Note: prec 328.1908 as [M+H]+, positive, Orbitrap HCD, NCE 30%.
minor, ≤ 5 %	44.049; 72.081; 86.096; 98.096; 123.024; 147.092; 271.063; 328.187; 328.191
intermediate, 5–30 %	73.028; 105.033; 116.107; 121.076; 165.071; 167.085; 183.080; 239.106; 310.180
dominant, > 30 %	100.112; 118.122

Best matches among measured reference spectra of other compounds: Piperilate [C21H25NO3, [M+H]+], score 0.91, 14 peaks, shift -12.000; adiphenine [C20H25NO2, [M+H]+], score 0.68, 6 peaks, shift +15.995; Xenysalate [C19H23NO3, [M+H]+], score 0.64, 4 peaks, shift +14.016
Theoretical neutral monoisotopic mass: 327.1834
Molecular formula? C20H25NO3
State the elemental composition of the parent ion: C20H26NO3+
Based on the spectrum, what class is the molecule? Benzenoids > Benzene and substituted derivatives > Diphenylmethanes
Annotation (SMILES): CCN(CC)CCOC(=O)C(O)(c1ccccc1)c1ccccc1
Identify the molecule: Benactyzine
